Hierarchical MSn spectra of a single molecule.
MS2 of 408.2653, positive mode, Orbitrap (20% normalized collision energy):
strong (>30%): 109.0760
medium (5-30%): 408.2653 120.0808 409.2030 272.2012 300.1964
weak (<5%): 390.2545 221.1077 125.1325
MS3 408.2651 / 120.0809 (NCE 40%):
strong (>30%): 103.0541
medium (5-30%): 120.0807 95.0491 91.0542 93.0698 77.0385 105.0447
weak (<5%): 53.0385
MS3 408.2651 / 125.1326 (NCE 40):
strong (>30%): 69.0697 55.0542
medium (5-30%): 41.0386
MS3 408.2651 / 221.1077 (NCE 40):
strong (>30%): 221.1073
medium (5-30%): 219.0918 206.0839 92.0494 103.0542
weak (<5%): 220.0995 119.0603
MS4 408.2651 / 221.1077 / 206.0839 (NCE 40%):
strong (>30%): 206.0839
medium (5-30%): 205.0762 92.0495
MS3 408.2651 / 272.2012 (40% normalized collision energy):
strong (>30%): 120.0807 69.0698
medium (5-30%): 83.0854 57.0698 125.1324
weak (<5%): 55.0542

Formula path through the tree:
C25H34N3O2+, minus C17H24N2O2 gives C8H10N+
C25H34N3O2+, minus C16H17N3O2 gives C9H17+
C25H34N3O2+, minus C10H21NO2 gives C15H13N2+, minus CH3 gives C14H10N2+
C25H34N3O2+, minus C7H8N2O gives C18H26NO+
What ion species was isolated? [M+H]+. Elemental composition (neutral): C25H33N3O2. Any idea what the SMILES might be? C1(C(C)C)CCC(C(=O)NC(Cc2ccccc2)C(=O)NCc2ccccn2)CC1.
